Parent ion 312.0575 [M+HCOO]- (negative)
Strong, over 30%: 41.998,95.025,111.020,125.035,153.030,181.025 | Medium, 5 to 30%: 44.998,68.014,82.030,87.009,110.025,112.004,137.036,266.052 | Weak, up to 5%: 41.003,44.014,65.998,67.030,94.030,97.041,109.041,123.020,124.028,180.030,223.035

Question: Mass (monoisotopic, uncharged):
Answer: 267.0604
Question: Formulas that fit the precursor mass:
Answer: C10H10FN5OS (+1.1 ppm), C6H13ClF3N3O3 (-1.7 ppm), C9H12ClF2N3O2 (+2.6 ppm), C9H9N5O5 (-4.0 ppm); 13 CHNOPSFCl formulas within 5 ppm
Question: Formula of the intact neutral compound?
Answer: C9H9N5O5
Question: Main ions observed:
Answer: 181.025 C7H5N2O4-; 153.030 C6H5N2O3-; 125.035 C5H5N2O2-
Question: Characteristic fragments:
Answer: 41.998 = cyanate
Question: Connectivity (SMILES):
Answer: [N-]=[N+]=NC1(CO)OC2C(Oc3nc(=O)ccn32)C1O
Question: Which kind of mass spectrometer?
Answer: Orbitrap ID-X, MSn scans merged into one pseudo-MS2
Question: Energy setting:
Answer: NCE 15/20/40/60 merged
